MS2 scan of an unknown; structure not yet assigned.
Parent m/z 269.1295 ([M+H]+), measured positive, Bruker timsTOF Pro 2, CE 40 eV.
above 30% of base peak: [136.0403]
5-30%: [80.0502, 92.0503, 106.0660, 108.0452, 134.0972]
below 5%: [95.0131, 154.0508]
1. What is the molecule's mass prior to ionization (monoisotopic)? 268.1212
2. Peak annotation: 136.0403 C7H6NO2+, 134.0972 C9H12N+, 108.0452 C6H6NO+, 92.0503 C6H6N+, 80.0502 C5H6N+
3. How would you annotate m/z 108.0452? C6H6NO+
4. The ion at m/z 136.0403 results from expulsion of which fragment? C9H11N
5. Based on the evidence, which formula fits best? C16H16N2O2
6. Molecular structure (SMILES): Cc1cc(=O)c(C(=O)N2CC(C)c3ccccc32)c[nH]1
